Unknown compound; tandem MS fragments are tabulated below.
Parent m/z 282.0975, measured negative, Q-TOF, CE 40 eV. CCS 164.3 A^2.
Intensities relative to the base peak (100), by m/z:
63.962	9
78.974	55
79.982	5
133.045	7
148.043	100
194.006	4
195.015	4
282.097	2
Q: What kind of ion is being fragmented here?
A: [M-H]-
Q: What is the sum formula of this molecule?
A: C14H18FNO2S
Q: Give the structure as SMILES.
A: CC1(CS(=O)(=O)NC2CCc3cc(F)ccc32)CC1
